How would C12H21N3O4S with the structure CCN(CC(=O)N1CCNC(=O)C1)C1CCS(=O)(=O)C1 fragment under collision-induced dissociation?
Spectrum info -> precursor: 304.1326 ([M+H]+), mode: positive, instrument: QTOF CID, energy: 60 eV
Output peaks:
Mass | 82.066 | 84.082 | 99.055 | 110.096 | 119.017 | 148.044 | 176.075
height | 39 | 132 | 32 | 26 | 168 | 509 | 1000
